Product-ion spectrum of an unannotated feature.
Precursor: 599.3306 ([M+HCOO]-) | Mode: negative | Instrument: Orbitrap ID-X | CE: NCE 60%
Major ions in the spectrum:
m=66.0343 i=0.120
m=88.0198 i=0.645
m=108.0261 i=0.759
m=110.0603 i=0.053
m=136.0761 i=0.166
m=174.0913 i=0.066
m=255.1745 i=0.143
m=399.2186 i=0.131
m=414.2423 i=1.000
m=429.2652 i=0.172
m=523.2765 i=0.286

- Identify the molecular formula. C33H44F2N2O3
- Give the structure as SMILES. CC1(C)CCC2(NC(=O)C(C)(F)F)CCC3(C)C(C(=O)C=C4C5(C)C=C(C#N)C(=O)C(C)(C)C5CCC43C)C2C1
- Name: Omaveloxolone
